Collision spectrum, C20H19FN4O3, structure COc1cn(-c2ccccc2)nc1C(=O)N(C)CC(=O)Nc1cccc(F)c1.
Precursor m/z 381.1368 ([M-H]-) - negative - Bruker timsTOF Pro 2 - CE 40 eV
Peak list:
big peaks | 110.0415, 131.0379, 158.0488
mid-size peaks | 124.0568, 192.0342
small peaks | 90.0353, 207.0579, 212.0485, 296.0866
Ion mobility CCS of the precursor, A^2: 194.8
